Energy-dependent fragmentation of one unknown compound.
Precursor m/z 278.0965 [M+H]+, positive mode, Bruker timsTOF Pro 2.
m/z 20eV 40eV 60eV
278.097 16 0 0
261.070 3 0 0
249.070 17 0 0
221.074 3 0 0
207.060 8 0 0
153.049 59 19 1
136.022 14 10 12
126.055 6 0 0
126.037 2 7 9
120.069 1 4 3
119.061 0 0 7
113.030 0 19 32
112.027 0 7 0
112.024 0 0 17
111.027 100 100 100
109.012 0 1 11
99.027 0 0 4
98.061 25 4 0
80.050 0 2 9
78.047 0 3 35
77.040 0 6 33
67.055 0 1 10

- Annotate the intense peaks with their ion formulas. 249.070 C12H13N2O2S+; 153.049 C7H9N2S+; 111.027 C6H7S+; 109.012 C6H5S+; 98.061 C5H8NO+; 67.055 C5H7+
- Which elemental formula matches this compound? C13H15N3O2S
- Structure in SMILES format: Cc1ccc(Cc2noc(C3CCC(=O)NC3)n2)s1
- Can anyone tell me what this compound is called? 5-{3-[(5-methylthiophen-2-yl)methyl]-1,2,4-oxadiazol-5-yl}piperidin-2-one
